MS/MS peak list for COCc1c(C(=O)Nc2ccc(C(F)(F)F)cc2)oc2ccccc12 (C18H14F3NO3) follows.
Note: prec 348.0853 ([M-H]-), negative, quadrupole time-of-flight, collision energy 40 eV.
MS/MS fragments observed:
tall [over 30%] | 101.0397 [C8H5-]	129.0348 [C9H5O-]
medium [5 to 30%] | 161.0608 [C10H9O2-]	186.0173 [C8H3F3NO-]
short [up to 5%] | 103.0560	131.0503 [C9H7O-]	133.0666	288.0661 [C18H10NO3-]
